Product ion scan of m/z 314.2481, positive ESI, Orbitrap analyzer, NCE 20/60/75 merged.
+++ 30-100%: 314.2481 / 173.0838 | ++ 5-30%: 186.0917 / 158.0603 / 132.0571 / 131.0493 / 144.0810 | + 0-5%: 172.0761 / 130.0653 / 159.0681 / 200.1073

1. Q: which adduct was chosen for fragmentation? [M+H]+
2. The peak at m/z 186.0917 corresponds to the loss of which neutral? C9H20
3. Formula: C21H31NO
4. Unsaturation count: 7
5. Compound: 1-Methyl-2-undecylquinolin-4(1H)-one
6. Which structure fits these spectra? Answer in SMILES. CCCCCCCCCCCc1cc(=O)c2ccccc2n1C
